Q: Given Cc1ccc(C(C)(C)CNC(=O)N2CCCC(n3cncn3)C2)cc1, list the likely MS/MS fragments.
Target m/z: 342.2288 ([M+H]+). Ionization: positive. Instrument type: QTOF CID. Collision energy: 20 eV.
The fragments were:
over 30% at m/z 84.0816 / 153.1143 / 273.1965 / 342.2293.
5 to 30% at m/z 179.0937.
up to 5% at m/z 135.0812 / 136.0847 / 196.1198.
CCS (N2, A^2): 177.0
